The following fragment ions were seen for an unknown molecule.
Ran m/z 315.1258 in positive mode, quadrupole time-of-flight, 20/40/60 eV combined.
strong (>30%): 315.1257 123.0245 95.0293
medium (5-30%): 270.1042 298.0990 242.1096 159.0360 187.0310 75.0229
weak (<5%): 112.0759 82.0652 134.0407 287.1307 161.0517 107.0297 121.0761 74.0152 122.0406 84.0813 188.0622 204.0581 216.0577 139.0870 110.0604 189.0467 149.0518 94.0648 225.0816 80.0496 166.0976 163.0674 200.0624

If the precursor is [M+H]+, then M = 315.1258 - 1.0073 = 314.1185 Da.
Candidates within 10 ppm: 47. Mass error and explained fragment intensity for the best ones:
C16H15FN4O2 +2.0 ppm, 93%
C9H12F2N10O +6.9 ppm, 90%
C13H19FN4O2S -8.8 ppm, 76%
Fragment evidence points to C16H15FN4O2; deviation +2.0 ppm, 11 rings plus double bonds.
Interpretation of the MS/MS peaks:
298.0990 C16H13FN3O2+, loss of ammonia (H3N)
270.1042 C15H13FN3O+, loss of formamide (or NH3 + CO) (CH3NO)
242.1096 C14H13FN3+, loss of C2H3NO2
187.0310 C10H4FN2O+, loss of C6H12N2O
159.0360 C9H4FN2+, loss of C7H12N2O2
112.0759 C6H10NO+, loss of C10H6FN3O
95.0293 C6H4F+, loss of C10H12N4O2
82.0652 C5H8N+, loss of C11H8FN3O2
75.0229 C6H3+, loss of C10H13FN4O2
Assigned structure N#Cc1nc(-c2ccc(F)cc2)oc1N1CCC(C(N)=O)CC1; molecular formula C16H15FN4O2.
